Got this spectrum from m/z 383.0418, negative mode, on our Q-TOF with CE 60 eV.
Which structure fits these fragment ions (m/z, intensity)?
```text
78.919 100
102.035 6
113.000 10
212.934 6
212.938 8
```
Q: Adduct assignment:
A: [M-H]-
Q: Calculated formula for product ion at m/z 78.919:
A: Br-
Q: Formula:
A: C16H18BrFN2O3
Q: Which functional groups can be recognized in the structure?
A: urea; benzene ring; aryl fluoride; aryl bromide
Q: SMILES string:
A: O=C(NC1COc2cc(F)c(Br)cc21)N1CCOCC2(CC2)C1
